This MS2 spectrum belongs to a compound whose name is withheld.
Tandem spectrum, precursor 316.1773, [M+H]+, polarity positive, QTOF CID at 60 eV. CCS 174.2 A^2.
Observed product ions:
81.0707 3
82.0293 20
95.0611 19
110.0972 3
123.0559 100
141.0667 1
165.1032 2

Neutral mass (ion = [M+H]+): 316.1773 - 1.0073 = 315.1700 Da.
Of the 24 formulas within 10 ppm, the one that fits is C16H21N5O2 (+1.6 ppm, RDBE 9).
How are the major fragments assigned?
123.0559 C6H7N2O+, loss of C10H15N3O
95.0611 C5H7N2+, loss of C11H15N3O2
We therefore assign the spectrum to Cc1noc(C23CCCC2CN(C(=O)c2nc(C)[nH]c2C)C3)n1, a compound of formula C16H21N5O2.
Because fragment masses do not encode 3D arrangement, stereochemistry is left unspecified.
